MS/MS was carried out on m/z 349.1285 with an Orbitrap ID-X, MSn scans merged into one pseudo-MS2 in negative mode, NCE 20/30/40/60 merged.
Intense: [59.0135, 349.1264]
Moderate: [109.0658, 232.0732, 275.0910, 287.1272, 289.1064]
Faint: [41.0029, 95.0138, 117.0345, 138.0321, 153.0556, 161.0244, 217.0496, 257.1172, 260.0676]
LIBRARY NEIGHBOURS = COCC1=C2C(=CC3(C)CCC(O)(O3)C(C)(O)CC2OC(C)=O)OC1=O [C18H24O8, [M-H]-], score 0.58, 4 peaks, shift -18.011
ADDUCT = [M-H]-
CANDIDATE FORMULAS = C10H25F2N4O3PS (+1.3 ppm), C18H22O7 (-2.2 ppm), C22H22O2S (+4.9 ppm); 38 CHNOPSFCl formulas within 5 ppm
FORMULA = C18H22O7
FRAGMENTS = 287.1272 C17H19O4-, 275.0910 C15H15O5-, 59.0135 C2H3O2-
RDBE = 8
SMILES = C(O)(CCCCC(=O)O)Cc1cc(=O)c2c(OC)cc(OC)cc2o1
